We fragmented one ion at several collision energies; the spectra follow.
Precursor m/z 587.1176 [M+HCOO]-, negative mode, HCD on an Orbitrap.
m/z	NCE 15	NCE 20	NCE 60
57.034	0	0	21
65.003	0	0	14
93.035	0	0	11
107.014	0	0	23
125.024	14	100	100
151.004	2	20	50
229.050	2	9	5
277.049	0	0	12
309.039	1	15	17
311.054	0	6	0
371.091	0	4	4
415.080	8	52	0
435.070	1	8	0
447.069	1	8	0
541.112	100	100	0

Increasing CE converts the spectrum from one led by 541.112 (C30H21O10-) to one led by 125.024 (C6H5O3-).
- Neutral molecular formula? C30H22O10
- NP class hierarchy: Shikimates and Phenylpropanoids > Flavonoids > Flavanones
- What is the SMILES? O=C1c2c(O)cc(O)cc2OC(c2ccc(O)cc2)C1C1C(=O)c2c(O)cc(O)cc2OC1c1ccc(O)cc1
- Name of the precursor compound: Chamaejasmine
